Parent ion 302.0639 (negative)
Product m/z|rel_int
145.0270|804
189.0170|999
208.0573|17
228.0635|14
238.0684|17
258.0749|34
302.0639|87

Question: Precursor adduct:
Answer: [M-H]-
Question: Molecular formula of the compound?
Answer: C13H12F3NO4
Question: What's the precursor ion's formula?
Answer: C13H11F3NO4-
Question: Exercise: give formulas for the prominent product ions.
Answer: 258.0749 C12H11F3NO2-; 145.0270 C7H4F3-
Question: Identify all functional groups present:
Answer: carboxylic acid, amide, benzene ring, morpholine, trifluoromethyl
Question: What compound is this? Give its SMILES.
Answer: O=C(O)C1COCCN1C(=O)c1cccc(C(F)(F)F)c1
Question: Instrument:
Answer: Bruker timsTOF Pro 2
Question: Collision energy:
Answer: 20/40/60 eV combined
Question: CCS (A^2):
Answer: 165.1
